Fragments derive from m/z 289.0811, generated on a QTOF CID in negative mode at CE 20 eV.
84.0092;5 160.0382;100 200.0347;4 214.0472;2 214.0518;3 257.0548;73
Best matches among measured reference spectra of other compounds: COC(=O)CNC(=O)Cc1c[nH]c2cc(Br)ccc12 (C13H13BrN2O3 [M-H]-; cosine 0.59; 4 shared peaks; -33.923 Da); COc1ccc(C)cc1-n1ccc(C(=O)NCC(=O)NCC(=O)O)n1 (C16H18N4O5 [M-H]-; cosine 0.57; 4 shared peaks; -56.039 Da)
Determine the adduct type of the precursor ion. [M-H]-
Q: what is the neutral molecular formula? C12H13F3N2O3
Which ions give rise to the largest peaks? 257.0548 C11H8F3N2O2-; 160.0382 C7H5F3N-; 84.0092 C3H2NO2-
SMILES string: COC(=O)CNC(=O)CNc1cccc(C(F)(F)F)c1
